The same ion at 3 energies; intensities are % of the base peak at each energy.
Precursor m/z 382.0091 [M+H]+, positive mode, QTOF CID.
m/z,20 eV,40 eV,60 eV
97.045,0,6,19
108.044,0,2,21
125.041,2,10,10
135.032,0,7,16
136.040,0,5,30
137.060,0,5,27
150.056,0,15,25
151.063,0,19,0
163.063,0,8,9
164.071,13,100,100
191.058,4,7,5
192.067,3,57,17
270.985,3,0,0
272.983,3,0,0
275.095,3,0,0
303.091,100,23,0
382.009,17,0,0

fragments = 303.091 C16H14FNO4+; 151.063 C8H9NO2+; 137.060 C8H9O2+; 125.041 C7H6FO+; 97.045 C6H6F+
formula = C16H13BrFNO4
smiles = O=C(COc1ccccc1F)Nc1cc2c(cc1Br)OCCO2
